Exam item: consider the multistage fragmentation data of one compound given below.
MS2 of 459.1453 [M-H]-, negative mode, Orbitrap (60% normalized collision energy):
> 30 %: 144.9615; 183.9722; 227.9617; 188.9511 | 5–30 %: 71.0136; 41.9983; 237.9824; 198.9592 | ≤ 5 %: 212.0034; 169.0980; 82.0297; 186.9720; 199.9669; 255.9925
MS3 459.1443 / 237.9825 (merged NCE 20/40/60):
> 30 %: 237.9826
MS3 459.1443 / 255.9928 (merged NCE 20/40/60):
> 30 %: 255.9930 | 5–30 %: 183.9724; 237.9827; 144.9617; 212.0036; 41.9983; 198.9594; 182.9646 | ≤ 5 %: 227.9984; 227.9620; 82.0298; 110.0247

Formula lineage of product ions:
C21H29Cl2N2O5-, minus C10H23NO4 gives C11H6Cl2NO-
C21H29Cl2N2O5-, minus C10H21NO3 gives C11H8Cl2NO2-
Provide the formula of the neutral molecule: C21H30Cl2N2O5
Assigned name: Loxiglumide
Proposed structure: CCCCCN(CCCOC)C(=O)C(CCC(=O)O)NC(=O)c1ccc(Cl)c(Cl)c1
